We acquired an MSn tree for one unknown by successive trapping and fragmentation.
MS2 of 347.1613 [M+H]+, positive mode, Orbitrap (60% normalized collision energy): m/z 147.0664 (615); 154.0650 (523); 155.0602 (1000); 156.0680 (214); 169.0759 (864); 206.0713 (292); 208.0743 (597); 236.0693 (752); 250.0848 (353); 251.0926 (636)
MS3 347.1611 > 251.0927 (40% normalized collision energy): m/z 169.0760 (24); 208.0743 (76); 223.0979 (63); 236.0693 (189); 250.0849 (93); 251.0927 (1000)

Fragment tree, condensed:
C19H19N6O+ -(C5H8N2)-> C14H11N4O+
Which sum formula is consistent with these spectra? C19H18N6O
Annotated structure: c1(C(=O)Nc2cn3cccnc3n2)cccc(Cn2nc(C)cc2C)c1
Chemical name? 3-[(3,5-dimethyl-1H-pyrazol-1-yl)methyl]-N-{imidazo[1,2-a]pyrimidin-2-yl}benzamide
